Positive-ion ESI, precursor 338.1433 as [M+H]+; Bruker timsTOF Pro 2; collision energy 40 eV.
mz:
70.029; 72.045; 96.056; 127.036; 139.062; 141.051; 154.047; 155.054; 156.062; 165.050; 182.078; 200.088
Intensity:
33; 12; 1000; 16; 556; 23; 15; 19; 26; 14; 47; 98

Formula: C15H17F2N5O2
Smiles: Cn1ncnc1CNC(=O)N1CCOC(c2ccc(F)c(F)c2)C1
